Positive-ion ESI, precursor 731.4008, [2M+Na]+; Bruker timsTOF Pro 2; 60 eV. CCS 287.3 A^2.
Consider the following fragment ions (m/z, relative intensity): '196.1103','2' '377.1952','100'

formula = C20H26N4O2
smiles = CC1(C)CC(c2ccccc2)N(C(=O)c2cn(C3CCOCC3)nn2)C1
name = 4-(4,4-dimethyl-2-phenylpyrrolidine-1-carbonyl)-1-(oxan-4-yl)-1H-1,2,3-triazole
